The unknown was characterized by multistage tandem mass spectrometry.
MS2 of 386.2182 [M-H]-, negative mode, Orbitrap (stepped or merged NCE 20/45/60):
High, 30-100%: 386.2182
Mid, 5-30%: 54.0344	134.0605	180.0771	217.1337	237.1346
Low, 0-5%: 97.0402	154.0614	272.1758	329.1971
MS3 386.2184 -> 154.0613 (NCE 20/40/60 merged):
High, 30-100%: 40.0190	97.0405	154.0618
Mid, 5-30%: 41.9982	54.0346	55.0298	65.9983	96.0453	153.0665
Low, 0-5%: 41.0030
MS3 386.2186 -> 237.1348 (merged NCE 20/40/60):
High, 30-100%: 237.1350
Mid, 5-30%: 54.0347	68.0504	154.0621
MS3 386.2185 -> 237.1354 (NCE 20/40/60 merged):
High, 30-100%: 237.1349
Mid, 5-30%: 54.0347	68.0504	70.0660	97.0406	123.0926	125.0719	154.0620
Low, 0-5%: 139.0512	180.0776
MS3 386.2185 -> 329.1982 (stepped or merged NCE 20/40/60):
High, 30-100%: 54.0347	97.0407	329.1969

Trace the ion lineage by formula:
C20H28N5O3- -(C14H20N2O)-> C6H8N3O2-
C20H28N5O3- -(C9H11NO)-> C11H17N4O2-
C20H28N5O3- -(C9H11NO)-> C11H17N4O2-
1. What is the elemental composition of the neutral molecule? C20H29N5O3
2. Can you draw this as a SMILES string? COc1ccccc1N1CCN(CCCNc2cc(=O)n(C)c(=O)n2C)CC1
3. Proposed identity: urapidil
